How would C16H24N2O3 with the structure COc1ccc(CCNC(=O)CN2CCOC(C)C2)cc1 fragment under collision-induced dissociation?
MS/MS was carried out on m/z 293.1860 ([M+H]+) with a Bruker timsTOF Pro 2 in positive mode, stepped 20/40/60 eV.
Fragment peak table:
strong (>30%): 293.1866 [C16H25N2O3+] 114.0916 [C6H12NO+]
medium (5-30%): 96.0806 [C6H10N+] 84.0807 [C5H10N+]
weak (<5%): 135.0808 [C9H11O+] 99.0677 [C5H9NO+] 70.0650 [C4H8N+]
CCS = 166.6
